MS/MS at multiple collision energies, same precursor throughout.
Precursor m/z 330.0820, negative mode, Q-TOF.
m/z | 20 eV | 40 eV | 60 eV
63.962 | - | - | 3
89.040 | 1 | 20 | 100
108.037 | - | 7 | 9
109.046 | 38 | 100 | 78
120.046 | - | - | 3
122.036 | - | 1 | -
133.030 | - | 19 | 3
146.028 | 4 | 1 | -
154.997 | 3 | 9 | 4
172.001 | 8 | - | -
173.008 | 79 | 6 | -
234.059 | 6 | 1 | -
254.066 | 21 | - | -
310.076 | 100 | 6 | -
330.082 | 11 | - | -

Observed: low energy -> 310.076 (C14H16NO5S-) base peak; high energy -> 89.040 (C7H5-) base peak.
Name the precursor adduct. [M-H]-. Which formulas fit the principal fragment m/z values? 310.076 C14H16NO5S-; 254.066 C12H13FNO2S-; 173.008 C7H6FO2S-; 109.046 C7H6F-; 89.040 C7H5-. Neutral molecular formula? C14H18FNO5S. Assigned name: 1-(2-fluoro-3-methylbenzenesulfonyl)-2-(methoxymethyl)pyrrolidine-2-carboxylic acid. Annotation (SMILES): N1(S(=O)(=O)c2cccc(C)c2F)CCCC1(COC)C(=O)O.
